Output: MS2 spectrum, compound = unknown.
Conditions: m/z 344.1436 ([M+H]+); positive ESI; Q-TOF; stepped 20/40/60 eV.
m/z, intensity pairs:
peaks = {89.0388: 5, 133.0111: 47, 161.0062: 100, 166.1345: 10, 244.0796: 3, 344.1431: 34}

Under [M+H]+, neutral M equals 344.1436 - 1.0073 = 343.1363 Da.
60 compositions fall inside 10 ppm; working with C18H21N3O2S (+2.6 ppm; RDBE 10).
Candidate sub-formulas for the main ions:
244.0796 C14H14NOS+, loss of C4H8N2O
166.1345 C9H16N3+, loss of C9H6O2S
161.0062 C9H5OS+, loss of C9H17N3O
133.0111 C8H5S+, loss of C10H17N3O2
Annotated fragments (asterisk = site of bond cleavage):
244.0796 *C1CCN(C(=O)c2ccc3sccc3c2)CC1
161.0062 *C(=O)c1ccc2sccc2c1
133.0111 *c1ccc2sccc2c1
Identity: 1-[1-(1-benzothiophene-5-carbonyl)piperidin-4-yl]-1,3-diazinan-2-one, C18H21N3O2S, structure N1CCCN(C2CCN(C(=O)c3ccc4sccc4c3)CC2)C1=O.
